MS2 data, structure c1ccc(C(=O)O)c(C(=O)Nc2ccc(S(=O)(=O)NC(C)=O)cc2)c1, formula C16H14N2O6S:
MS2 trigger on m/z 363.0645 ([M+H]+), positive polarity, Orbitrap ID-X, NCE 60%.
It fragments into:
peak_list = [(222.055, 10, "C14H8NO2+"), (149.023, 100, "C8H5O3+"), (121.039, 7), (121.028, 32, "C7H5O2+"), (110.060, 23), (108.044, 66), (92.049, 77, "C6H6N+"), (65.038, 34)]
